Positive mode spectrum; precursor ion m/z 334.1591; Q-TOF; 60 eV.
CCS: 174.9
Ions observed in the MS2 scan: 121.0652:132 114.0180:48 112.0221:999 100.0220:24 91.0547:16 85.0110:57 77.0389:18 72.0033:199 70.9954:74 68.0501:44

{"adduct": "[M+H]+", "formula": "C17H23N3O2S", "smiles": "COc1ccc(CCC(C)NC(=O)NCc2nc(C)cs2)cc1", "name": "1-[4-(4-methoxyphenyl)butan-2-yl]-3-[(4-methyl-1,3-thiazol-2-yl)methyl]urea"}
